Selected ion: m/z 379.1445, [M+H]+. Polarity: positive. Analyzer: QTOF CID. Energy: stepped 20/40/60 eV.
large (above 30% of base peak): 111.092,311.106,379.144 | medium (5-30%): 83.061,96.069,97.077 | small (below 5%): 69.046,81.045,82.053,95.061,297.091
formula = C17H22N4O4S
groups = tertiary amine, sulfonamide, benzene ring, piperazine, imidazole
smiles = O=S(=O)(c1cccc2c1OCCO2)N1CCN(CC)C(c2ncc[nH]2)C1
